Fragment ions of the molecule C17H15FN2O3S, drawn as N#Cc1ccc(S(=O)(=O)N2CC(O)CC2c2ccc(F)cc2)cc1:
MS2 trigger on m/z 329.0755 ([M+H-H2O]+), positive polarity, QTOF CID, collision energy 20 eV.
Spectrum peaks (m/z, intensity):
major at m/z 147.0609 [C10H8F+] 162.0718 [C10H9FN+] 163.0793 [C10H10FN+] 165.9960 [C7H4NO2S+].
moderate at m/z 102.0331 [C7H4N+] 127.0548 178.0675.
minor at m/z 135.0612 [C9H8F+] 148.0553 [C9H7FN+] 148.0724 166.0693 195.0250.
Ion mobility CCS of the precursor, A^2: 172.4
